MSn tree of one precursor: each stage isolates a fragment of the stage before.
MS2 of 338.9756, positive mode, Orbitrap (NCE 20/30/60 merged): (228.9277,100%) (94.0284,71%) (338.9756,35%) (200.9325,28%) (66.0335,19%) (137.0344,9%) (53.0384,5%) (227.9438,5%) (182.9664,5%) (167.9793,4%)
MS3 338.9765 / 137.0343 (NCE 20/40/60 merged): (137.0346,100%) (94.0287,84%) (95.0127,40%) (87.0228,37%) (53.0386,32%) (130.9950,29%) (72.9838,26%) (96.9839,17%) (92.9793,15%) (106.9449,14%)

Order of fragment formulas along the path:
C14H9Cl2N2O2S+, minus C8H4Cl2S gives C6H5N2O2+
{"adduct": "[M+H]+", "formula": "C14H8Cl2N2O2S", "smiles": "O=C(NN=Cc1ccoc1)c1sc2cccc(Cl)c2c1Cl"}
